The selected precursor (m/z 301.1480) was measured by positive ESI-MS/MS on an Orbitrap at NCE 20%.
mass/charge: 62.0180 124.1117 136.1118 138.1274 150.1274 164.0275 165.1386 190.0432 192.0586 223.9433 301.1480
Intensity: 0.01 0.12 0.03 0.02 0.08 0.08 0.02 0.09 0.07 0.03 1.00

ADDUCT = [M+H]+
CANDIDATE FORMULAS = C16H20N4S (-0.5 ppm), C13H21FN4OS (-4.3 ppm), C11H24O9 (-4.4 ppm); 16 CHNOPSFCl formulas within 5 ppm
FORMULA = C16H20N4S
SMILES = C1CCC2CN(C3CN(c4nc5cnccc5s4)C3)CC12
